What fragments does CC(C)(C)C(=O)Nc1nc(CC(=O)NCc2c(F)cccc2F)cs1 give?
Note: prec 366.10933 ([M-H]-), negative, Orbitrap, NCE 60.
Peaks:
above 30% of base peak: 125.07128; 57.97508; 197.07439 | 5-30%: 117.03730; 170.06364
